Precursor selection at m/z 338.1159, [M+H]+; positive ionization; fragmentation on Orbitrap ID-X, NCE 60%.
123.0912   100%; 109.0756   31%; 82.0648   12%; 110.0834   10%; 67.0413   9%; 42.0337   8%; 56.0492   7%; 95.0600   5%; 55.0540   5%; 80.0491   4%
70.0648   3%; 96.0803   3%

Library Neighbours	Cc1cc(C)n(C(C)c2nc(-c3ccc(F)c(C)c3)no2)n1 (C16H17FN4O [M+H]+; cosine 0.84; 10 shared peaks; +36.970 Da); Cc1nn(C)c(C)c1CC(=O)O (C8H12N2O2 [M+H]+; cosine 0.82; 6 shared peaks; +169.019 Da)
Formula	C15H19N3O4S
Smiles	COC(=O)c1ccc(S(=O)(=O)NCCc2cc(C)n(C)n2)cc1
